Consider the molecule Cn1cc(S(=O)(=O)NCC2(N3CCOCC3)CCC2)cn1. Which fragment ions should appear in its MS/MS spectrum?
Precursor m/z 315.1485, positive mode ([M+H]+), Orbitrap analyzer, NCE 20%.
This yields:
mz|Intensity %
315.1482|100
145.0065|20
88.0755|12
154.1224|9
228.0801|9
